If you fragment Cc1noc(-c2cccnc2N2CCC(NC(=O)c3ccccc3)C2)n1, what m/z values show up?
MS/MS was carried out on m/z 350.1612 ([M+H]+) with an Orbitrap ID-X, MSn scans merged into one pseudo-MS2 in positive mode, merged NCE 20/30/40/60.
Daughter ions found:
MAJOR [over 30%]: 51.0229, 78.0337, 105.0332, 229.1084, 350.1608
MODERATE [5 to 30%]: 77.0384, 95.0490, 189.0769
